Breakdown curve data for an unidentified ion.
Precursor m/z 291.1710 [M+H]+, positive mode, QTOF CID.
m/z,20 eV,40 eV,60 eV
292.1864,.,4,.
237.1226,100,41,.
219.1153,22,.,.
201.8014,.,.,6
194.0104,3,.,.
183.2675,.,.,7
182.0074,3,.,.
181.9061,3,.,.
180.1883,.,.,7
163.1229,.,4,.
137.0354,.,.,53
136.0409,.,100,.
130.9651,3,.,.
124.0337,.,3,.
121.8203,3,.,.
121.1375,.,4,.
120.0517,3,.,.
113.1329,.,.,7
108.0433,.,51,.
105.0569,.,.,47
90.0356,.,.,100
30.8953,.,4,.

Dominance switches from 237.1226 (C12H17N2O3+) to 90.0356 (C6H4N+) across the collision energy range.
{"fragments": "237.1226 C12H17N2O3+; 137.0354 C6H5N2O2+; 136.0409 C7H6NO2+; 105.0569 C7H7N+; 90.0356 C6H4N+", "formula": "C16H22N2O3", "smiles": "Cc1cc(C(=O)N2CCCC(OCC3CC3)C2)cc(O)n1"}
